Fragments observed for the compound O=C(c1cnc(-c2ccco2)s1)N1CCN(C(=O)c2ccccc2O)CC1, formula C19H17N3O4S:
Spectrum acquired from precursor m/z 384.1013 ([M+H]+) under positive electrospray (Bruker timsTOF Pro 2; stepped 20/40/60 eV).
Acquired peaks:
113.072, 2 "C5H9N2O+"
121.029, 19 "C7H5O2+"
150.002, 17 "C7H4NOS+"
152.017, 4 "C7H6NOS+"
177.996, 35 "C8H4NO2S+"
264.081, 100 "C12H14N3O2S+"
384.102, 13 "C19H18N3O4S+"
